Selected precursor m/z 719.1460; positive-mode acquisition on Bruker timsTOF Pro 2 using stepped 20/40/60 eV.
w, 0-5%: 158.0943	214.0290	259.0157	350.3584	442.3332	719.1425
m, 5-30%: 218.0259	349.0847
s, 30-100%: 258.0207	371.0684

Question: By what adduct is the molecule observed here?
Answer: [2M+Na]+
Question: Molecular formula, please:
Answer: C16H16N2O5S
Question: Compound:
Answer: 4-[2-(4-methoxyphenyl)-1,3-thiazole-4-carbonyl]morpholine-3-carboxylic acid
Question: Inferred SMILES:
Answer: COc1ccc(-c2nc(C(=O)N3CCOCC3C(=O)O)cs2)cc1
